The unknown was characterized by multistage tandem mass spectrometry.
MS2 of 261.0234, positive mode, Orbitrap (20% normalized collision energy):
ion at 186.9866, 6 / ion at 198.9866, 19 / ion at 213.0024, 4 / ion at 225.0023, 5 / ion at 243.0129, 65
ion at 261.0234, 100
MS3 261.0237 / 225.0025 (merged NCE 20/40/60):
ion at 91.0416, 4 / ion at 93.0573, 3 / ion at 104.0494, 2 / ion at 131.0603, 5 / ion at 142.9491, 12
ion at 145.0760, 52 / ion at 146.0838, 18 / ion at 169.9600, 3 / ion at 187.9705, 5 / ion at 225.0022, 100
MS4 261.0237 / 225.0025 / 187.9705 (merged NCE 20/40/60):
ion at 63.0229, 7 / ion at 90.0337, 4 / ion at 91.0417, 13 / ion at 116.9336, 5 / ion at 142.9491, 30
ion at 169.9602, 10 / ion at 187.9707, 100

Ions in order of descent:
C9H14BrN2O2+, minus H4O2 gives C9H10BrN2+
1. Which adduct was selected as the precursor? [M+H]+
2. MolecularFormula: C9H13BrN2O2
3. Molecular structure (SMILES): Cc1nc(NC(CO)CO)ccc1Br
